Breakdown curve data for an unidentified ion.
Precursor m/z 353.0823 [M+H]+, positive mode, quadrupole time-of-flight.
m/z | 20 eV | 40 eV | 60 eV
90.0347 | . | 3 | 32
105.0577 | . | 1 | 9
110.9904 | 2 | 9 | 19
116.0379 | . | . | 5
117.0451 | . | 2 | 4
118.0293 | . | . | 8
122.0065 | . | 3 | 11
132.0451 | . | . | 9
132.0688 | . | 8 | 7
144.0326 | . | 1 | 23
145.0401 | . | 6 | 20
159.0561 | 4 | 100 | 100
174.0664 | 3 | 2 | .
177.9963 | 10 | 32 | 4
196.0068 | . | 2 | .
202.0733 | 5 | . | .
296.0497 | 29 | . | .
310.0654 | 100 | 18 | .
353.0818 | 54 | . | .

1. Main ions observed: 177.9963 C8H4NO2S+, 159.0561 C9H7N2O+, 122.0065 C6H4NS+, 90.0347 C6H4N+
2. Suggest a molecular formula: C16H12N6O2S
3. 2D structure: n1nnc(-c2cccc(NC(=O)c3cc(-c4cccs4)on3)c2)n1C
